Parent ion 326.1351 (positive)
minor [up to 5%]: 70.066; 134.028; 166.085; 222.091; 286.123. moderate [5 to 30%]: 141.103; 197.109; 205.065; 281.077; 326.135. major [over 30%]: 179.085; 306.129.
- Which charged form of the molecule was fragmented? [M+H]+
- So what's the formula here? C12H21F2N3O3S
- Formula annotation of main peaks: 306.129 C12H21FN3O3S+, 205.065 C7H13N2O3S+, 179.085 C6H15N2O2S+
- Structural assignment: CCNS(=O)(=O)C1CCN(C(=O)NCC2(C(F)F)CC2)C1
- Instrument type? Bruker timsTOF Pro 2
- Which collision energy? 20 eV
- CCS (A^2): 170.2
